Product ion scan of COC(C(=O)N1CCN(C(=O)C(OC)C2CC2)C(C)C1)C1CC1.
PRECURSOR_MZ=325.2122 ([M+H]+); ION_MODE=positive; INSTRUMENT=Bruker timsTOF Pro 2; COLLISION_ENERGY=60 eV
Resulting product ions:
122.061 96 C7H8NO+
111.092 28 C6H11N2+
108.081 29 C7H10N+
97.077 34 C5H9N2+
94.066 49 C6H8N+
91.055 27
85.066 100 C5H9O+
78.035 37 C5H4N+
CCS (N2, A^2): 177.4
